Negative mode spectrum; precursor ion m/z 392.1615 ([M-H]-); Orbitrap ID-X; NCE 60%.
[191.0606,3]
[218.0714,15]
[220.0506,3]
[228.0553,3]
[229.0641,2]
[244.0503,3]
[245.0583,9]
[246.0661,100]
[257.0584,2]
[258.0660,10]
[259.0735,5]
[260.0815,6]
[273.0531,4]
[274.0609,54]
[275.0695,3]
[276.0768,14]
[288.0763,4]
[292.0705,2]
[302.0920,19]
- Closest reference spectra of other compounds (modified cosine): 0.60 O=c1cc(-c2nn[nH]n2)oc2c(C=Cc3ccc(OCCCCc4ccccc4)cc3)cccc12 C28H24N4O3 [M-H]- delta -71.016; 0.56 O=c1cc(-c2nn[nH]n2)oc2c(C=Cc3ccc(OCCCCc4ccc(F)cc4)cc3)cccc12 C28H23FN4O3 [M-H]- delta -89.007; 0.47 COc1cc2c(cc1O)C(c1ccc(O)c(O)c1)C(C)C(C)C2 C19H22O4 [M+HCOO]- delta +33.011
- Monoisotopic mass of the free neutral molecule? 393.1689
- What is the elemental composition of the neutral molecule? C22H23N3O4
- What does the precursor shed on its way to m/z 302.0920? C4H10O2
- Class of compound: Organoheterocyclic compounds > Diazanaphthalenes > Benzodiazines
- Name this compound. Erlotinib
- Output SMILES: C#Cc1cccc(Nc2ncnc3cc(OCCOC)c(OCCOC)cc23)c1
